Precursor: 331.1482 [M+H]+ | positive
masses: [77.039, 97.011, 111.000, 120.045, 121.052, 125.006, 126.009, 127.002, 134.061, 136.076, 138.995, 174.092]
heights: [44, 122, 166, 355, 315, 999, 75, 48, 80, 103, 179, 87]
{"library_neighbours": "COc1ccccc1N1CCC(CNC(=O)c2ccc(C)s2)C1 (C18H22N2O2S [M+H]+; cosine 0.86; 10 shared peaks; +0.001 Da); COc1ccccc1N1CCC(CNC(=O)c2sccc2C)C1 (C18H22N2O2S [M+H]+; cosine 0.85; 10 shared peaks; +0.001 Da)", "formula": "C18H22N2O2S", "fragments": "174.092 C11H12NO+, 136.076 C8H10NO+, 134.061 C8H8NO+, 125.006 C6H5OS+, 121.052 C7H7NO+, 120.045 C7H6NO+, 97.011 C5H5S+, 77.039 C6H5+", "diagnostic_ions": "77.039 = phenyl", "smiles": "COc1ccccc1N1CCC(NC(=O)c2ccc(C)s2)CC1", "instrument": "Bruker timsTOF Pro 2", "collision_energy": "60 eV", "ccs": "178.0"}
